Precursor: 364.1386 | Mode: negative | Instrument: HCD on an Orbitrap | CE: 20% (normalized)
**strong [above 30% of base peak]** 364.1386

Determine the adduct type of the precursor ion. [M-H]-. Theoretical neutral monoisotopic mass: 365.1463. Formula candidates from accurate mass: C13H23F4NO6 (-0.8 ppm), C17H18F3N5O (-1.3 ppm), C11H26ClF2N5O2S (-1.4 ppm), C14H25ClFN5OS (+1.8 ppm), C12H27ClF2N3O3P (+3.3 ppm); 34 CHNOPSFCl formulas within 5 ppm. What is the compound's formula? C17H18F3N5O. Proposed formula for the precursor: C17H17F3N5O-. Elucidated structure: FC(F)(F)c1ccc(C(=O)Nc2cnc(N3CCN(C)CC3)nc2)cc1.
